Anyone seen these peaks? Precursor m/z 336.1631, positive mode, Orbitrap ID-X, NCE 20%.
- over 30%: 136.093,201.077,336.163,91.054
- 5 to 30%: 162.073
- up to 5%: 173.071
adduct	[M+H]+
formula	C16H19F2N5O
groups	urea, benzene ring, piperidine
smiles	O=C(Nc1cn(Cc2ccccc2)nn1)N1CCCCC1C(F)F
